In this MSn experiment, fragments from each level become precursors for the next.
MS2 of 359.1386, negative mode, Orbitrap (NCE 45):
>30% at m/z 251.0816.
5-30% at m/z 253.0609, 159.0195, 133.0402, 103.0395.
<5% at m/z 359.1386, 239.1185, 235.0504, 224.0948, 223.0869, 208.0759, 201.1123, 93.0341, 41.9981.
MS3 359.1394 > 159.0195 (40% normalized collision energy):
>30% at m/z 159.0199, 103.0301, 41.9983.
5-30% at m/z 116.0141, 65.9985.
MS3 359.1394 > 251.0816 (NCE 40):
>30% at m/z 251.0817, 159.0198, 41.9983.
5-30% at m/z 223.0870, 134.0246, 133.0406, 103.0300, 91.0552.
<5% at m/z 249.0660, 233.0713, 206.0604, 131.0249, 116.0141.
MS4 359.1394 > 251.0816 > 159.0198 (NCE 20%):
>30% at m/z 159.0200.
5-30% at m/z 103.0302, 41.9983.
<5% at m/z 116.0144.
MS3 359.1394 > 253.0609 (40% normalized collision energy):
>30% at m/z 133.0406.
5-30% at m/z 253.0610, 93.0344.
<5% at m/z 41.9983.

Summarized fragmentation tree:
C22H19N2O3- -(C14H16O)-> C8H3N2O2-
C22H19N2O3- -(C7H8O)-> C15H11N2O2- -(C7H8)-> C8H3N2O2-
C22H19N2O3- -(C8H10)-> C14H9N2O3-
Question: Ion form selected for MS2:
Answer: [M-H]-
Question: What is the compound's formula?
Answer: C22H20N2O3
Question: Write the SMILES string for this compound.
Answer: COc1ccccc1C(=O)Nc1cccc(NC(=O)c2cccc(C)c2)c1
